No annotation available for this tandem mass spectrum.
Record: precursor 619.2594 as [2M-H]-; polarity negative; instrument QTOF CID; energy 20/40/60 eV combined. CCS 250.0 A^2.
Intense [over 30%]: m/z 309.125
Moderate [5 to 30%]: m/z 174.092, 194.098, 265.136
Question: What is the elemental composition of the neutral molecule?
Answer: C15H19FN2O4
Question: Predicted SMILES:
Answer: CC(C)CC(=O)Nc1ccc(C(=O)NC(C)C(=O)O)cc1F
